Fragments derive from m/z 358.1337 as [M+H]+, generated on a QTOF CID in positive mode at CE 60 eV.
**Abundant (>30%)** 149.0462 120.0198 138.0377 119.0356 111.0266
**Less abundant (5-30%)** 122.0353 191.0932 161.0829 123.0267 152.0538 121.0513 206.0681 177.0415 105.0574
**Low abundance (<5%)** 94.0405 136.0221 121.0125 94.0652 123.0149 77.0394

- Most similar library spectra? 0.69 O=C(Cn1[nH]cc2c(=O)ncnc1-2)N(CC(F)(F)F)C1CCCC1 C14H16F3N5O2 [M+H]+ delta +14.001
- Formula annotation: C17H19N5O2S
- Which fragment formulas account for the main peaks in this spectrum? 149.0462 C6H5N4O+, 138.0377 C7H8NS+, 120.0198 C5H2N3O+, 119.0356 C5H3N4+, 111.0266 C6H7S+
- Which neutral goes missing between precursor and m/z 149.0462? C11H15NOS
- Structure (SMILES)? CC(C)n1ncc2c(=O)n(CC(=O)N3CCc4sccc4C3)cnc21
